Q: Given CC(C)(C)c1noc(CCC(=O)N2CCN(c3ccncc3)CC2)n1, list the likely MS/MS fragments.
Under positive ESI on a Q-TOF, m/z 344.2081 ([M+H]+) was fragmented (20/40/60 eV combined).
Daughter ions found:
344.209:100[C18H26N5O2+] 246.125:57[C13H16N3O2+] 218.130:19[C12H16N3O+] 164.119:16[C9H14N3+] 121.077:15[C7H9N2+] 124.076:10[C7H10NO+] 288.146:7[C14H18N5O2+] 162.103:7[C9H12N3+]
Ion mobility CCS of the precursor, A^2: 181.9
